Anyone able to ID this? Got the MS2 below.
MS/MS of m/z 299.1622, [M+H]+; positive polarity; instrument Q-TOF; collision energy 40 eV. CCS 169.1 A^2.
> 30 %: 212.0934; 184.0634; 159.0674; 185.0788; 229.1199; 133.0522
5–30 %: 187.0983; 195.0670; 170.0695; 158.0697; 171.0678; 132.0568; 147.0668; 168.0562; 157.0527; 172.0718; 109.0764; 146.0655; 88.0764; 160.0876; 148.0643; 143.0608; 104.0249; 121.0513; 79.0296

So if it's [M+H]+, the molecule itself is 299.1622 - 1.0073 = 298.1549 Da.
Exam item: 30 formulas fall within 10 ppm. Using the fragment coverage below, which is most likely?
C15H18N6O +2.4 ppm, 83%
C13H23N4O2P -3.1 ppm, 59%
C14H22N2O5 +6.9 ppm, 60%
C15H18N6O explains the most fragment signal, so it is taken as the formula (+2.4 ppm, 10 rings plus double bonds).
Formulas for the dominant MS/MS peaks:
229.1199 C11H13N6+, loss of C4H6O
212.0934 C11H10N5+, loss of C4H9NO
187.0983 C10H11N4+, loss of C5H8N2O
171.0678 C9H7N4+, loss of C6H12N2O
159.0674 C8H7N4+, loss of C7H12N2O
133.0522 C6H5N4+, loss of C9H14N2O
132.0568 C7H6N3+, loss of C8H13N3O
Proposed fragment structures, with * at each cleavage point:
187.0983 *C1CCCN(c2nccnc2C#N)C1
171.0678 *CCCN(C*)c1nccnc1C#N
Taken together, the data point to c1(N2CCCC(c3noc(C(C)C)n3)C2)nccnc1C#N (C15H18N6O).
